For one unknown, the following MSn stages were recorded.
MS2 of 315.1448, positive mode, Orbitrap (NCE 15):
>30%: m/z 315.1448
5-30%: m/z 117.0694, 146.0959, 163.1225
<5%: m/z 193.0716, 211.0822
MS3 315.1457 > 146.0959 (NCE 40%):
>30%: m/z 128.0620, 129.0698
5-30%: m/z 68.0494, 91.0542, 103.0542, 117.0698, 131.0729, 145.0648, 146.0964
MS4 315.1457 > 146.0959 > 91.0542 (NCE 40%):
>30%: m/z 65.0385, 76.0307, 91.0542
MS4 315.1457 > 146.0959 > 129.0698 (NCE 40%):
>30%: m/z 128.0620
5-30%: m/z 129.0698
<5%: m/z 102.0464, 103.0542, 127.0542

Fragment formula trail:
C16H19N4O3+ -(C6H7N3O3)-> C10H12N+ -(C3H5N)-> C7H7+
C16H19N4O3+ -(C6H7N3O3)-> C10H12N+ -(H3N)-> C10H9+
By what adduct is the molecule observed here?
[M+H]+
Candidate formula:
C16H18N4O3
2D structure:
c1cccc(C2CN(C(=O)c3c[nH]c(=O)n(C)c3=O)CC2N)c1
